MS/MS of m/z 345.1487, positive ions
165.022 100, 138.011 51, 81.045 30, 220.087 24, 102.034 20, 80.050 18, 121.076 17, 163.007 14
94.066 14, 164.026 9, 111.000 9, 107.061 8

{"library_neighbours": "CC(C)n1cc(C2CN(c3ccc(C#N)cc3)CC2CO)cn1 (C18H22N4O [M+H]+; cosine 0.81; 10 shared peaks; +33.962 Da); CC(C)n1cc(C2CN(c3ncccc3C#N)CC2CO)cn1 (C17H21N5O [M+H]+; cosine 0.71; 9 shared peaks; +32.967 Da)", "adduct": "[M+H]+", "formula": "C18H21ClN4O", "groups": "alcohol, aniline nitrogen, nitrile, benzene ring, pyrrolidine, pyrazole, aryl chloride", "smiles": "CC(C)n1cc(C2CN(c3c(Cl)cccc3C#N)CC2CO)cn1", "name": "3-chloro-2-[(3S,4R)-3-(hydroxymethyl)-4-[1-(propan-2-yl)-1H-pyrazol-4-yl]pyrrolidin-1-yl]benzonitrile", "instrument": "Bruker timsTOF Pro 2", "collision_energy": "60 eV"}
